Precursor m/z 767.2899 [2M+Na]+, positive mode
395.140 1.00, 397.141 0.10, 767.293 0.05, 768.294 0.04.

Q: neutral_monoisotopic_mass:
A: 372.1508
Q: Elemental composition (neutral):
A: C20H24N2O3S
Q: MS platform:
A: Bruker timsTOF Pro 2
Q: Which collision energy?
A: 20/40/60 eV combined
Q: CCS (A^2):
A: 255.4
